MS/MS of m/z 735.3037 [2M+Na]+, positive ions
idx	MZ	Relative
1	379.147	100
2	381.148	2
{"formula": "C17H25FN2O3S", "instrument": "Bruker timsTOF Pro 2", "collision_energy": "20/40/60 eV combined", "ccs": "252.9"}
